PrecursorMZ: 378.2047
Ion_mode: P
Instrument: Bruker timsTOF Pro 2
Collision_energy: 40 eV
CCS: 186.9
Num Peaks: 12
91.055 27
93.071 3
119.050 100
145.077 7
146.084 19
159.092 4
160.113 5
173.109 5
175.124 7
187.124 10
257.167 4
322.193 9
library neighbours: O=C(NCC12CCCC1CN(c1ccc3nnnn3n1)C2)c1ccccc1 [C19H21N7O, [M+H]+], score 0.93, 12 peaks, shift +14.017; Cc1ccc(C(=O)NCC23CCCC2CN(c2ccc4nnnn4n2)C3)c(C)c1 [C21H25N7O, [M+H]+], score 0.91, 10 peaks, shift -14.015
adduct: [M+H]+
candidate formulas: C20H23N7O (+2.7 ppm), C22H29F2NS (-3.9 ppm), C11H29ClFN7O4 (+5.5 ppm), C12H30F2N5O4P (-7.8 ppm); 53 CHNOPSFCl formulas within 10 ppm
formula: C20H23N7O
rdbe: 13
smiles: Cc1cccc(C(=O)NCC23CCCC2CN(c2ccc4nnnn4n2)C3)c1
